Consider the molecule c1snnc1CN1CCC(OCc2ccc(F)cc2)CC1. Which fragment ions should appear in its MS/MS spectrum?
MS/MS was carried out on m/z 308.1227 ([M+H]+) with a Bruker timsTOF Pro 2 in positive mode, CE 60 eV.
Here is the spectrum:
m/z,norm. int.
70.9960,9
83.0301,18
109.0453,100
